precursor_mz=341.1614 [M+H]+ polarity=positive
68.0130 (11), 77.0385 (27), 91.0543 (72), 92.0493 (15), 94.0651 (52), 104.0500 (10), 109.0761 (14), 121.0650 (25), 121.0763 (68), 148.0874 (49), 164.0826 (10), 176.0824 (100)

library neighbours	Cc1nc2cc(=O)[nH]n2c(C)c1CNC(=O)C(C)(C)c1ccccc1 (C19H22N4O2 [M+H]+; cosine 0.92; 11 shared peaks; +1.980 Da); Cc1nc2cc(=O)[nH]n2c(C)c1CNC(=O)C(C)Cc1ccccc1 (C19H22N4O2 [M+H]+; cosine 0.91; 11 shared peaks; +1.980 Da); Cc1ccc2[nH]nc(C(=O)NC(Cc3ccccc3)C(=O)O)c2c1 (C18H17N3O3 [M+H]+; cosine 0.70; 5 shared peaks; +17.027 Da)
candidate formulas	C11H20N10OS (-0.3 ppm), C18H20N4O3 (+1.7 ppm), C15H26F2O4S (+6.3 ppm), C12H25ClN4O5 (+8.2 ppm); 49 CHNOPSFCl formulas within 10 ppm
formula	C18H20N4O3
precursor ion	C18H21N4O3+
fragments	176.0824 C9H10N3O+; 164.0826 C8H10N3O+; 148.0874 C8H10N3+; 121.0650 C8H9O+; 104.0500 C7H6N+; 91.0543 C7H7+; 77.0385 C6H5+; 68.0130 C3H2NO+
diagnostic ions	91.0543 = benzyl/tropylium, 77.0385 = phenyl
groups	amide, methoxy, benzene ring, pyrazole, pyrimidine
smiles	COc1ccccc1CC(=O)NCc1c(C)nc2cc(=O)[nH]n2c1C
instrument	Bruker timsTOF Pro 2
collision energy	60 eV
ccs	177.3
